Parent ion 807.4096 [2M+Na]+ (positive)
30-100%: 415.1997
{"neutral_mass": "392.2100", "formula": "C24H28N2O3", "fragments": "415.1997 C24H28N2NaO3+", "instrument": "Bruker timsTOF Pro 2", "collision_energy": "20/40/60 eV combined"}
